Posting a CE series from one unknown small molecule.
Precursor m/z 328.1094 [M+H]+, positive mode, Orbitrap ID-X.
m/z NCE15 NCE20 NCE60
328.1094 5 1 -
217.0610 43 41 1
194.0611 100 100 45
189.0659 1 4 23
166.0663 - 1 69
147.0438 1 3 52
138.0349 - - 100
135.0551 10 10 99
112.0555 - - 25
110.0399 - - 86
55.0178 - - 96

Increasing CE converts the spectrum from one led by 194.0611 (C10H9FNO2+) to one led by 138.0349 (C7H5FNO+).
Which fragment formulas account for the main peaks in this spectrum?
217.0610 C11H9N2O3+, 194.0611 C10H9FNO2+, 189.0659 C10H9N2O2+, 166.0663 C9H9FNO+, 138.0349 C7H5FNO+, 135.0551 C7H7N2O+, 112.0555 C6H7FN+, 110.0399 C6H5FN+
Which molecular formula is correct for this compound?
C17H14FN3O3
Suggested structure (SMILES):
O=C(CCC(=O)Nc1noc2ccccc12)Nc1ccc(F)cc1
